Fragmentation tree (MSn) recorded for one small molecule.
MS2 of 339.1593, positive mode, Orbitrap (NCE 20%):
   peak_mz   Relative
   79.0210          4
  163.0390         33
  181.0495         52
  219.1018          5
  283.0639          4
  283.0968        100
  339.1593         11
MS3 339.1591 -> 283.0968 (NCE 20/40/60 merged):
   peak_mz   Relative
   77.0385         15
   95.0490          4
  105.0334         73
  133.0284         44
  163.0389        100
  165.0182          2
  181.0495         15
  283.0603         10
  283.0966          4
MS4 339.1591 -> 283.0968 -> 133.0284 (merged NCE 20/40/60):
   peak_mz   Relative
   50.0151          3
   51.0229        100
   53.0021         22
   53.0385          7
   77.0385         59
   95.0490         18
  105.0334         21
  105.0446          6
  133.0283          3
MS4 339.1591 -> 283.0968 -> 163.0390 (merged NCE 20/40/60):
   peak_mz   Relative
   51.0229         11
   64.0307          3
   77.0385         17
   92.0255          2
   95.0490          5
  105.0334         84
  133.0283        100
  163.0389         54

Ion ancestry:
C21H23O4+ -(C4H8)-> C17H15O4+ -(C9H10O2)-> C8H5O2+
C21H23O4+ -(C4H8)-> C17H15O4+ -(C8H8O)-> C9H7O3+
1. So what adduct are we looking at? [M+H]+
2. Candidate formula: C21H22O4
3. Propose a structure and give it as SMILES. COc1ccc(C(=O)C=Cc2ccc(O)cc2)c(O)c1CC=C(C)C
4. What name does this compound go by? 4-Hydroxyderricin
5. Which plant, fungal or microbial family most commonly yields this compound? Apiaceae
